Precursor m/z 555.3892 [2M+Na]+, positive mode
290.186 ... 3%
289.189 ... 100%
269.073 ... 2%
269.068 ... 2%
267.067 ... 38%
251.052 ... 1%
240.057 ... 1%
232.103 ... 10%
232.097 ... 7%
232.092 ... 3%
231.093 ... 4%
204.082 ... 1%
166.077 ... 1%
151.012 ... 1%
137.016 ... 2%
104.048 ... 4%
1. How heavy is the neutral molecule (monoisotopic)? 266.1994
2. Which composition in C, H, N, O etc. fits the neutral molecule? C15H26N2O2
3. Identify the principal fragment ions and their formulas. 289.189 C15H26N2NaO2+, 104.048 C7H6N+
4. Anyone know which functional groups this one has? urea
5. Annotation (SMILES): CC(C)C1OCCC1CNC(=O)NC1CC=CCC1
6. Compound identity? 1-(cyclohex-3-en-1-yl)-3-{[(2R,3R)-2-(propan-2-yl)oxolan-3-yl]methyl}urea
7. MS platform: Bruker timsTOF Pro 2
8. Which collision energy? 60 eV
9. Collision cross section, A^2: 235.7
